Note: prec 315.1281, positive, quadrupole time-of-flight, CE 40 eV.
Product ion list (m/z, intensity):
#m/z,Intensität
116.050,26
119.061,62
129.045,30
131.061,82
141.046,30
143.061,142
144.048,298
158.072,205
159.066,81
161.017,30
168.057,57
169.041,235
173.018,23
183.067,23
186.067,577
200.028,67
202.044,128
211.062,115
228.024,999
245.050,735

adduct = [M+H]+
fragments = 245.050 C11H9N4OS+, 228.024 C11H6N3OS+, 211.062 C11H7N4O+
formula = C16H18N4OS
rdbe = 10
groups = thioether; benzene ring; pyrazole; pyrimidine
smiles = CC(C)C(C)Sc1nc2c(cnn2-c2ccccc2)c(=O)[nH]1
